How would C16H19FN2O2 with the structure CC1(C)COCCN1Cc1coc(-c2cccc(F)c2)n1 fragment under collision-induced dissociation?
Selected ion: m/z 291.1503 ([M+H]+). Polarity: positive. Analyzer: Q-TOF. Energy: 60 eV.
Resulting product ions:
Ion m/z;intensity
121.0452;100
101.0388;91
75.0230;12
148.0563;11
129.0453;7
95.0295;6
74.0151;3
Ion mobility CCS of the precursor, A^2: 167.4
